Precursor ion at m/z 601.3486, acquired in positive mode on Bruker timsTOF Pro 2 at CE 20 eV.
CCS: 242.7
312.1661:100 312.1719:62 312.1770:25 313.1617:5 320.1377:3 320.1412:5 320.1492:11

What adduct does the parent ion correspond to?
[2M+Na]+
State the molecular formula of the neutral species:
C16H23N3O2
